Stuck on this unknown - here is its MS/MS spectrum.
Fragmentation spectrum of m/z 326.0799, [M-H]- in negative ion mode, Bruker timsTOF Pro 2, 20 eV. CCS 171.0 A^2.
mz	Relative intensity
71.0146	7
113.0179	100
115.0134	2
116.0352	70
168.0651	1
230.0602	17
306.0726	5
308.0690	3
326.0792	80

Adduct [M-H]- -> M = 326.0799 + 1.0073 = 327.0872 Da
Formula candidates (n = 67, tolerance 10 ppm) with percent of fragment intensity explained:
C10H15F2N3O7 -1.9 ppm, 100%
C11H16F3N3O3S +2.2 ppm, 100%
C8H14F5N3O5 +5.5 ppm, 100%
Fragment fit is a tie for C11H16F3N3O3S and C10H15F2N3O7. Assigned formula C11H16F3N3O3S (+2.2 ppm, RDBE 4).
Can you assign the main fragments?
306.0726 C11H14F2N3O3S-, loss of hydrogen fluoride (FH)
230.0602 C8H12N3O3S-, loss of C3H3F3
116.0352 C4H6NO3-, loss of C7H9F3N2S
113.0179 C4H5N2S-, loss of C7H10F3NO3
71.0146 C3H3O2-, loss of C8H12F3N3OS
Bond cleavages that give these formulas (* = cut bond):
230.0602 *N(CC(O)CO)C(=O)Nc1nc(C)cs1
116.0352 *C(=O)N(*)CC(O)CO
113.0179 *Nc1nc(C)cs1
Match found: C11H16F3N3O3S / Cc1csc(NC(=O)N(CCC(F)(F)F)CC(O)CO)n1
